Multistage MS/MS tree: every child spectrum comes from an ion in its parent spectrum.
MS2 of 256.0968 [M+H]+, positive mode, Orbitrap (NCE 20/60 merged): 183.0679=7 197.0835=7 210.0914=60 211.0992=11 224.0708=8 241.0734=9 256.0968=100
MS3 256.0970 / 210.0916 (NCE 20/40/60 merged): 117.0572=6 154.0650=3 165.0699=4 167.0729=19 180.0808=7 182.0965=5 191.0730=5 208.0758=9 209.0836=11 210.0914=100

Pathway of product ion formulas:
C15H14NO3+, minus CH2O2 gives C14H12NO+
Formula: C15H13NO3
SMILES: CC(C(=O)O)c1ccc2c(c1)Cc1cccnc1O2
Give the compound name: pranoprofen
